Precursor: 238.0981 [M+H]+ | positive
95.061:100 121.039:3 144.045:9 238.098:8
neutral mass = 237.0902
candidate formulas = C6H13ClFN7 (+1.4 ppm), C14H11N3O (+2.6 ppm), C12H16NO2P (-4.4 ppm), C8H13F2N3O3 (-7.1 ppm), C10H17ClFNO2 (-10.0 ppm); 11 CHNOPSFCl formulas within 10 ppm
formula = C14H11N3O
fragments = 144.045 C9H6NO+, 121.039 C6H5N2O+, 95.061 C5H7N2+
groups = amide; benzene ring; pyridine; indole
name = N-(pyridin-4-yl)-1H-indole-2-carboxamide
smiles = O=C(Nc1ccncc1)c1cc2ccccc2[nH]1
instrument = Bruker timsTOF Pro 2
collision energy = 20 eV
ccs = 158.0
